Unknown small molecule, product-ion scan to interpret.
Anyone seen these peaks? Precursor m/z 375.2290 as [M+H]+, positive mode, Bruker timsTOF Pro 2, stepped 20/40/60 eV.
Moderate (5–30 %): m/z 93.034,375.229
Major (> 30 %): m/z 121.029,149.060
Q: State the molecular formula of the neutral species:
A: C21H30N2O4
Q: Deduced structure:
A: C1CN(C(=O)c2ccc(OCC)cc2)CCC1NC(=O)CCC1CCOC1
